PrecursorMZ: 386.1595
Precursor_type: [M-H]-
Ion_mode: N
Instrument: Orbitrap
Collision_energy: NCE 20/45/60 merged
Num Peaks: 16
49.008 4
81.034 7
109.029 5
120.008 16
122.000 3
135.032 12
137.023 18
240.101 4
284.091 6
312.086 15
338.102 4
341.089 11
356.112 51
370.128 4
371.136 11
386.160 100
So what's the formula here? C21H25NO6. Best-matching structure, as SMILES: COc1cc(C(=O)Nc2ccc(C(=O)OCC(C)C)cc2)cc(OC)c1OC.
